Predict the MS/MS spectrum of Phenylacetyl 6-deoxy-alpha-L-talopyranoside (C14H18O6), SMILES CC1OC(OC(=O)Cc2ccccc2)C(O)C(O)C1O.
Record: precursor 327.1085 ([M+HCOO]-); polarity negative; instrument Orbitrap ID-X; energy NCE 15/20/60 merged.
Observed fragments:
strong (>30%): 44.9978 [CHO2-]
medium (5-30%): 91.0550 [C7H7-] 135.0448 [C8H7O2-]
weak (<5%): 327.1062
